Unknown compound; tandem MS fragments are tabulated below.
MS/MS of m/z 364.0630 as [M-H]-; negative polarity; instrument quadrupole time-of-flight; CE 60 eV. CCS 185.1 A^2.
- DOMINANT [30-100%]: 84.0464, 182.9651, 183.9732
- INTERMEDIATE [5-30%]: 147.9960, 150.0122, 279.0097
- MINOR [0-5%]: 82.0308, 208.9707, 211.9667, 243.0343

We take [M-H]-, so the intact neutral weighs 364.0630 + 1.0073 = 365.0703 Da.
10 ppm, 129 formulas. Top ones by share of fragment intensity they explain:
C17H17Cl2N3O2 +1.4 ppm, 81%
C16H17ClN3O3P +1.8 ppm, 83%
C8H12F5N7O2S +2.6 ppm, 83%
C12H16FN3O7S +2.7 ppm, 83%
Tied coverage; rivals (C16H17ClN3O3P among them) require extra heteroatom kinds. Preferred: C17H17Cl2N3O2, +1.4 ppm, RDBE 10.
Peak-by-peak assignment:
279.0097 C13H9Cl2N2O-, loss of C4H7NO
183.9732 C8H4Cl2N-, loss of C9H12N2O2
182.9651 C8H3Cl2N-, loss of C9H13N2O2
147.9960 C8H3ClN-, loss of C9H13ClN2O2
84.0464 C4H6NO-, loss of C13H10Cl2N2O
Annotation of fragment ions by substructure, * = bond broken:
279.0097 *C1CCN(C(=O)c2[nH]c3ccc(Cl)cc3c2Cl)C1
183.9732 *c1[nH]c2ccc(Cl)cc2c1Cl
182.9651 *c1[nH]c2ccc(Cl)cc2c1Cl
84.0464 *N1CCCC1=O
Result: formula C17H17Cl2N3O2, SMILES O=C(c1[nH]c2ccc(Cl)cc2c1Cl)N1CCC(N2CCCC2=O)C1
Isomers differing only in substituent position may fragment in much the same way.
